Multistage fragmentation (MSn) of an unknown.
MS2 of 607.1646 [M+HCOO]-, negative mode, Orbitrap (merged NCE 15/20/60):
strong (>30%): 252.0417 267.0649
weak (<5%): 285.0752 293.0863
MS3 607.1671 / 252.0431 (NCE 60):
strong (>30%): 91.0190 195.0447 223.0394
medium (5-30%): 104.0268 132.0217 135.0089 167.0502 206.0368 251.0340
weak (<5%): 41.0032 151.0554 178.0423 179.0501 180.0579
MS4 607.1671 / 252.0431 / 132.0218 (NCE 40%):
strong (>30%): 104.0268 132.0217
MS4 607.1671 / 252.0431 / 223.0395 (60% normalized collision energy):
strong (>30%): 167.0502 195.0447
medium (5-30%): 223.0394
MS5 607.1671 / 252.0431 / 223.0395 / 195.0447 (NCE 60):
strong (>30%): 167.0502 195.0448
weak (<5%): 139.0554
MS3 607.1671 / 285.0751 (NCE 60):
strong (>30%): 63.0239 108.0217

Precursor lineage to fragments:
C28H31O15-, minus C13H23O11 gives C15H8O4-, minus C7H4O2 gives C8H4O2-
C28H31O15-, minus C13H23O11 gives C15H8O4-, minus CHO gives C14H7O3-, minus CO gives C13H7O2-
formula	C27H30O13
np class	Shikimates and Phenylpropanoids > Isoflavonoids > Isoflavones
smiles	COc1ccc(-c2coc3cc(OC4OC(CO)C(O)C(O)C4OC4OCC(O)(CO)C4O)ccc3c2=O)cc1
name	Glycyroside
